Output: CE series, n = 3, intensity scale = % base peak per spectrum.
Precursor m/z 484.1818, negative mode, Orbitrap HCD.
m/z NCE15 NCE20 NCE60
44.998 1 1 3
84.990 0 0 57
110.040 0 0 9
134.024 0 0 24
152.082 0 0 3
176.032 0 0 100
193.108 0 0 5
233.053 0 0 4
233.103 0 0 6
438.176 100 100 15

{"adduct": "[M+HCOO]-", "fragments": "438.176 C20H23F3N5O3-, 84.990 CF3O-", "formula": "C20H24F3N5O3", "smiles": "c1cc(OC(F)(F)F)ccc1NC(=O)CN1CCC(c2nn(C)c(=O)n2C2CC2)CC1"}
